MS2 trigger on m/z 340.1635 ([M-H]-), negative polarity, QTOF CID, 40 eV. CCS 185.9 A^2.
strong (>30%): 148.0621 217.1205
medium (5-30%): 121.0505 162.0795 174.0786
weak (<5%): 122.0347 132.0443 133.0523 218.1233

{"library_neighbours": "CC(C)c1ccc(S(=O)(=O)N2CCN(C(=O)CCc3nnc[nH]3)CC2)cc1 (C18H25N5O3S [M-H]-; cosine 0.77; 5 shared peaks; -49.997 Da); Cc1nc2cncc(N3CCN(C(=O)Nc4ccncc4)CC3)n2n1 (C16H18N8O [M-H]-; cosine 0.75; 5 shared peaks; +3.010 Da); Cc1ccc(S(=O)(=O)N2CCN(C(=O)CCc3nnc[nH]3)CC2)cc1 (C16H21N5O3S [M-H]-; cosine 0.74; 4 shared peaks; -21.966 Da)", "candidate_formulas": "C16H33Cl2NS (-0.9 ppm), C15H19N9O (-1.4 ppm), C13H28ClN3O5 (-2.8 ppm), C14H31NO4S2 (+3.9 ppm), C14H26ClF2N3O2 (+7.7 ppm); 40 CHNOPSFCl formulas within 10 ppm", "formula": "C15H19N9O", "smiles": "Cn1ncc2c(N3CCN(C(=O)NCc4cc[nH]n4)CC3)ncnc21"}
